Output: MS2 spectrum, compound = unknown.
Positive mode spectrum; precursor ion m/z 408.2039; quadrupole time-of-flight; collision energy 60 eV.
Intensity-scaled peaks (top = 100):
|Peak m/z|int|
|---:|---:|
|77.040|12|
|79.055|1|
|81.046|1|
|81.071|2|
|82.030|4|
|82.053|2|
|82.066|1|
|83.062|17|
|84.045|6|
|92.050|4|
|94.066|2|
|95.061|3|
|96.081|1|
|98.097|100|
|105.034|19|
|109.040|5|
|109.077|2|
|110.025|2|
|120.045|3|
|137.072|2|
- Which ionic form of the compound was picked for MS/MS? [M+H]+
- Predicted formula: C22H25N5O3
- Tentative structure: O=C(CCc1nc(C2CC2)no1)N1CCCCCC1c1noc(-c2ccccc2)n1
- Name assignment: 3-(3-cyclopropyl-1,2,4-oxadiazol-5-yl)-1-[2-(5-phenyl-1,2,4-oxadiazol-3-yl)azepan-1-yl]propan-1-one
